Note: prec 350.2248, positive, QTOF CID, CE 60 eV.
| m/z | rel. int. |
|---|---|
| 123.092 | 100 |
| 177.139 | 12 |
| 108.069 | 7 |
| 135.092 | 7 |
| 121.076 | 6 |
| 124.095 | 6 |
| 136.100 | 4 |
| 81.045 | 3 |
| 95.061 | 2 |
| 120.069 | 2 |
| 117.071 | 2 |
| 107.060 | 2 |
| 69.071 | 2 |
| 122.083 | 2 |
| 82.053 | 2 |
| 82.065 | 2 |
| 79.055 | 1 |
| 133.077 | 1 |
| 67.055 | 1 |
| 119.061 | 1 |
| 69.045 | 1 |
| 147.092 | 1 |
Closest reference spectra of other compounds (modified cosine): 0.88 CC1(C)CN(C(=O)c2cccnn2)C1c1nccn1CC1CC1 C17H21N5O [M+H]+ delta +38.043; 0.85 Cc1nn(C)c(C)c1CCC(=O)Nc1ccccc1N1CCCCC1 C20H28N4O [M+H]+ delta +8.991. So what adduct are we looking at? [M+H]+. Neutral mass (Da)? 349.2166. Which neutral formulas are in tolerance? C21H32ClNO (+0.8 ppm), C18H33ClFNO2 (-2.5 ppm), C19H28FN3O2 (+2.8 ppm), C11H27N9O4 (-3.1 ppm), C12H25F2N9O (+7.2 ppm); 22 CHNOPSFCl formulas within 10 ppm. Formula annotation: C19H28FN3O2. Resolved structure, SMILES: N1(C(=O)C2(CF)CCOCC2)CC(C)(C)C1c1nccn1CC1CC1.
